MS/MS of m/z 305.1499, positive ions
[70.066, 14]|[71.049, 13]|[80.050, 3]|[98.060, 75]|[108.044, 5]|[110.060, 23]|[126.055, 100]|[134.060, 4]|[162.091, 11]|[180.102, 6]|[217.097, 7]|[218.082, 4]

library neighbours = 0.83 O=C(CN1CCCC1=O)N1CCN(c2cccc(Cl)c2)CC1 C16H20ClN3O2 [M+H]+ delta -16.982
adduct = [M+H]+
neutral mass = 304.1423
formula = C16H20N2O4
rdbe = 8
smiles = O=C1CC(C(=O)Nc2ccccc2OC2CCOC2)CCN1
instrument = Bruker timsTOF Pro 2
collision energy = 40 eV
ccs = 164.3
